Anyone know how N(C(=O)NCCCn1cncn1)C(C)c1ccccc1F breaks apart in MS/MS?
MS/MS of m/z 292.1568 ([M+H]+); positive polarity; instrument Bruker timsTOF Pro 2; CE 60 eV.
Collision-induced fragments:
(103.055 | 100)
(77.039 | 51)
(110.072 | 43)
(123.061 | 26)
(101.071 | 8)
(82.040 | 7)
(70.040 | 7)
(102.047 | 5)
(97.046 | 4)
(95.029 | 3)
(73.039 | 3)
(101.039 | 3)
CCS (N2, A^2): 163.2
